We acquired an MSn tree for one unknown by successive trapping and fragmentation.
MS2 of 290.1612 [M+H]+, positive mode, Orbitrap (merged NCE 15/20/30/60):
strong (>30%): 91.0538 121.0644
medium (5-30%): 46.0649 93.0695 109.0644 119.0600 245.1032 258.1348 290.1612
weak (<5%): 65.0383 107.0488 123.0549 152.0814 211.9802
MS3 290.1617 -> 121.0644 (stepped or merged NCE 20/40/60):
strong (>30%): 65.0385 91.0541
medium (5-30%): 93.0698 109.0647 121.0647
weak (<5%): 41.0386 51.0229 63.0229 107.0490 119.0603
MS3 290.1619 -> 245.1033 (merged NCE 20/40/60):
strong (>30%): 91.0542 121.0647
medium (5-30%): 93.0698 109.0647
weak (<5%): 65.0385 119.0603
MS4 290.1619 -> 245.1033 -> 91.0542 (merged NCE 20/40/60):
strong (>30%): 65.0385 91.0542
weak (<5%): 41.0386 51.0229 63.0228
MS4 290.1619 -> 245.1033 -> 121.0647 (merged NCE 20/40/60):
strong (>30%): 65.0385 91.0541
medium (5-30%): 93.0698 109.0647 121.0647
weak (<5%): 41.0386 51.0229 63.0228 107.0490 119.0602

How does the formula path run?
C14H20N5O2+ -(C6H11N5O)-> C8H9O+
C14H20N5O2+ -(C2H7N)-> C12H13N4O2+ -(C5H6N4O2)-> C7H7+
C14H20N5O2+ -(C2H7N)-> C12H13N4O2+ -(C4H4N4O)-> C8H9O+
Empirical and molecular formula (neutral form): C14H19N5O2. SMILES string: COc1ccccc1Cn1cc(CNC(=O)N(C)C)nn1.
